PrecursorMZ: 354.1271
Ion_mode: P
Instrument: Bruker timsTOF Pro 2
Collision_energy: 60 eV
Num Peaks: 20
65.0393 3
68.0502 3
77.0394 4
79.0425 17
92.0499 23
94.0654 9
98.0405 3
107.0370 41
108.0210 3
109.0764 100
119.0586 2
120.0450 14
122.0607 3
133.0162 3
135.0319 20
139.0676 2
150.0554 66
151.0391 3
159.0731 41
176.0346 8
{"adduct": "[M+H]+", "formula": "C16H17F2N3O4", "smiles": "COc1cc(NC(=O)Cc2c(C)nn(C(F)F)c2C)ccc1C(=O)O", "name": "4-{2-[1-(difluoromethyl)-3,5-dimethyl-1H-pyrazol-4-yl]acetamido}-2-methoxybenzoic acid"}
